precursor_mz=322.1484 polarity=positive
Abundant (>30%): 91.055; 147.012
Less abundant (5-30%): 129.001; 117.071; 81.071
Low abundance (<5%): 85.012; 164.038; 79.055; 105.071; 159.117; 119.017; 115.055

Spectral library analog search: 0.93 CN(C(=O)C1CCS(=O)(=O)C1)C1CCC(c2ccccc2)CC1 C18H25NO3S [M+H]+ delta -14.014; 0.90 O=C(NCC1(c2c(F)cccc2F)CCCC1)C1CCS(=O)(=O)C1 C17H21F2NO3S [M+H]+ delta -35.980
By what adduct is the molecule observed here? [M+H]+
Molecular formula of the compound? C17H23NO3S
Functional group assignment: amide; sulfone; benzene ring
Structure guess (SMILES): C1(c2ccccc2)CCC(NC(=O)C2CCS(=O)(=O)C2)CC1
Instrument: Bruker timsTOF Pro 2
Collision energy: 40 eV
CCS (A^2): 182.9
